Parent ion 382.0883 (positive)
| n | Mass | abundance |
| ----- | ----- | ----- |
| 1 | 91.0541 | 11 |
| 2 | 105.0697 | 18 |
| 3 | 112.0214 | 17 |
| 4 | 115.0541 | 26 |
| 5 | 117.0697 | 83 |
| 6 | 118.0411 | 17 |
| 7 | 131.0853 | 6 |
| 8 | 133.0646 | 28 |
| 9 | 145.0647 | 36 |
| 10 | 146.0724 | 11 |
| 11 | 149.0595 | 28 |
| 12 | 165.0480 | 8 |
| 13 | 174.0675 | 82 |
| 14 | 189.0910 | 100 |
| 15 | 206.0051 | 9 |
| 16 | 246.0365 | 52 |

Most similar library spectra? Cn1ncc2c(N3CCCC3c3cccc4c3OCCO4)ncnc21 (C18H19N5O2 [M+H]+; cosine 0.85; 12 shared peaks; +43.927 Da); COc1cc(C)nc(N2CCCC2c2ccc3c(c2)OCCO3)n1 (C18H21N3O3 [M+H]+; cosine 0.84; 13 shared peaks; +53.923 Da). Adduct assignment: [M+H]+. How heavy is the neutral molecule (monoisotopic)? 381.0817. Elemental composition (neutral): C16H19N3O4S2. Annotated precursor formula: C16H20N3O4S2+. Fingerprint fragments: 91.0541 = benzyl/tropylium. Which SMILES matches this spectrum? c1(C)nc(N2CCCC2c2ccc3c(c2)OCCO3)sc1S(N)(=O)=O. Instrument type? Orbitrap ID-X. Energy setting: NCE 60.
